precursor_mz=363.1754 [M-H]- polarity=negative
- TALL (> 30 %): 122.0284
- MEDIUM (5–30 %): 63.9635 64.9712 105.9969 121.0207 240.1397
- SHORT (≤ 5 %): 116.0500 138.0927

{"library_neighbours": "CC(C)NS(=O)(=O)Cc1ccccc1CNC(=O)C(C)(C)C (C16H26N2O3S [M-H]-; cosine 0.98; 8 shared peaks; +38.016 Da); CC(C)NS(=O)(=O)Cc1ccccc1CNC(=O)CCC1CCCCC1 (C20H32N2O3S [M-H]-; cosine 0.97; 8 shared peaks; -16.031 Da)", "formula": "C19H28N2O3S", "fragments": "122.0284 C3H8NO2S-, 64.9712 HO2S-, 63.9635 O2S-", "smiles": "C12CCC(C1)CC2C(=O)NCc1ccccc1CS(=O)(=O)NC(C)C", "name": "N-[(2-{[(propan-2-yl)sulfamoyl]methyl}phenyl)methyl]bicyclo[2.2.1]heptane-2-carboxamide", "instrument": "Bruker timsTOF Pro 2", "collision_energy": "40 eV", "ccs": "184.3"}
